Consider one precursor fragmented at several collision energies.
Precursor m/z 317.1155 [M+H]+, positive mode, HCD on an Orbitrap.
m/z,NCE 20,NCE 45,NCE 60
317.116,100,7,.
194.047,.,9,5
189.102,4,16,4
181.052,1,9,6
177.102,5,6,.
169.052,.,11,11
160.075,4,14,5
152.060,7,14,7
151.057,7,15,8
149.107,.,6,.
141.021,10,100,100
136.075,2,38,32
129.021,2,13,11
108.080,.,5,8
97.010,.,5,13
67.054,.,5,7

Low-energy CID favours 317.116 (C16H18ClN4O+), whereas high-energy CID favours 141.021 (C6H6ClN2+).
- Key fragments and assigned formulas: 189.102 C11H13N2O+, 169.052 C8H10ClN2+, 160.075 C10H10NO+, 141.021 C6H6ClN2+, 129.021 C5H6ClN2+
- Give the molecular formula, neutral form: C16H17ClN4O
- Suggested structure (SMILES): O=c1cc2c(nn1CC1CN(c3ccncc3Cl)C1)CCC2
